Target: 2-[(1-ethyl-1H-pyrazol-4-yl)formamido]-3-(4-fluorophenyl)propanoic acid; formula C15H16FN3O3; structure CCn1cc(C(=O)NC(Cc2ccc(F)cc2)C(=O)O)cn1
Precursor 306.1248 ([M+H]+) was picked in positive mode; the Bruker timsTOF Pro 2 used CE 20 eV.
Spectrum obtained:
138.0716 7 C8H9FN+
123.0560 100
95.0246 5
CCS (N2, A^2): 166.1
